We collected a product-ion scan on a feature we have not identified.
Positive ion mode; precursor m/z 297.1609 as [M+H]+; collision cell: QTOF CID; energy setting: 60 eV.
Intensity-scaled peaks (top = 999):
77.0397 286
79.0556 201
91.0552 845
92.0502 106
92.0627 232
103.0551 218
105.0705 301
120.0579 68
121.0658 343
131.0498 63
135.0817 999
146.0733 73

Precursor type [M+H]+; M(neutral) = 297.1609 - 1.0073 = 296.1536 Da.
Accurate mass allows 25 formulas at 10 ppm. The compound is C18H20N2O2 (+3.9 ppm, 10 rings plus double bonds).
Top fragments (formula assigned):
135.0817 C9H11O+, loss of C9H10N2O
121.0658 C8H9O+, loss of C10H12N2O; methoxybenzyl
105.0705 C8H9+, loss of C10H12N2O2
91.0552 C7H7+, loss of C11H14N2O2; benzyl/tropylium
77.0397 C6H5+, loss of C12H16N2O2; phenyl
Structural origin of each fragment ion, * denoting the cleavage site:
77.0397 *c1ccccc1
Identified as 7-methoxy-N-phenyl-2,3,4,5-tetrahydro-1H-2-benzazepine-2-carboxamide (C18H20N2O2); SMILES: COc1ccc2c(c1)CCCN(C(=O)Nc1ccccc1)C2
